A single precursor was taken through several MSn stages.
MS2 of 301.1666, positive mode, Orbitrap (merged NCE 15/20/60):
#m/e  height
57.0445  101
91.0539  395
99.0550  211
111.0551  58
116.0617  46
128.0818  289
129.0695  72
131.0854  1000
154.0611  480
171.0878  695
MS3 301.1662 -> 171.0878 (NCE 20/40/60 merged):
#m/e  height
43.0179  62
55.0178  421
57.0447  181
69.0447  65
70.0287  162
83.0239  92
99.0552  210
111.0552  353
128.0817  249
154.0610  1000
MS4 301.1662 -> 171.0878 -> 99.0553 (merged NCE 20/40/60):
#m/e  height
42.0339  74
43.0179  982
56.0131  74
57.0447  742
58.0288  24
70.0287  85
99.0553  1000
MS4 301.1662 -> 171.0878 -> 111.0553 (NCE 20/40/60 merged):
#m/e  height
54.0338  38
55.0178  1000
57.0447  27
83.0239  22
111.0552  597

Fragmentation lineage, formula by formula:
C16H21N4O2+ -(C10H10)-> C6H11N4O2+ -(C2H4N2O)-> C4H7N2O+
C16H21N4O2+ -(C10H10)-> C6H11N4O2+ -(CH4N2O)-> C5H7N2O+
1. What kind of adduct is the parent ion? [M+H]+
2. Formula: C16H20N4O2
3. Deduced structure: Cc1noc(CCNC(=O)NC2CCCc3ccccc32)n1
